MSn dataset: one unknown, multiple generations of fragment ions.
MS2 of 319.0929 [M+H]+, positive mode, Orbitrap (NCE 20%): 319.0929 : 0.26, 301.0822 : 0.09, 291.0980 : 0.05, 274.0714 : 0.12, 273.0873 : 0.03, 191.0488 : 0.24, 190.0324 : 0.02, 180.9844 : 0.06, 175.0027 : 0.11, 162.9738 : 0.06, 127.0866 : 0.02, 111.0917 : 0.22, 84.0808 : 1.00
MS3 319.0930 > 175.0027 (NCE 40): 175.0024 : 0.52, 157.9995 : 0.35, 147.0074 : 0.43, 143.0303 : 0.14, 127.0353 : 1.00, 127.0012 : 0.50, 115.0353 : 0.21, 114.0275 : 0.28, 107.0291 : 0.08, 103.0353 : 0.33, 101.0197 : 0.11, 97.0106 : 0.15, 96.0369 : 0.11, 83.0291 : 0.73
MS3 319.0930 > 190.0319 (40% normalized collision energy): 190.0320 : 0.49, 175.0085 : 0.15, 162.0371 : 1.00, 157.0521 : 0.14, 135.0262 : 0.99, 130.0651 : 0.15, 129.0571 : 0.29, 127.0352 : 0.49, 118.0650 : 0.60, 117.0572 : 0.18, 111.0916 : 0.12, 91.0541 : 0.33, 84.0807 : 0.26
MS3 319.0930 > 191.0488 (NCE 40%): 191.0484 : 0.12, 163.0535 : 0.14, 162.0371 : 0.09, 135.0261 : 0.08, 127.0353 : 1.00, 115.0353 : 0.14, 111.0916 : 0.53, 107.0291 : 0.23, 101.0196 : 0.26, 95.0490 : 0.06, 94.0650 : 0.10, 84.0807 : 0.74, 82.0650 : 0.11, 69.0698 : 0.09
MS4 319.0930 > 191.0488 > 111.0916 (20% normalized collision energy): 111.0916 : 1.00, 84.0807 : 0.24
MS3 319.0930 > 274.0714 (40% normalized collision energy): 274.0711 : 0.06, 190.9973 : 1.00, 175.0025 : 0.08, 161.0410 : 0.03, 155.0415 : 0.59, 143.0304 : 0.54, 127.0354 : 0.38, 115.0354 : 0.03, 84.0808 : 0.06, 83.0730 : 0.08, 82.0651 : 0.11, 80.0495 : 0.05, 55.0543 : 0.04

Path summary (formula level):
C13H17F2N2O3S+ -(C6H12N2O2)-> C7H5F2OS+
C13H17F2N2O3S+ -(C7H6F2)-> C6H11N2O3S+ -(O3S)-> C6H11N2+
C13H17F2N2O3S+ -(CH3NO)-> C12H14F2NO2S+
- Assigned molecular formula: C13H16F2N2O3S
- Structure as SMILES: Cc1cc(F)c(S(=O)(=O)NC2CCCCNC2=O)cc1F
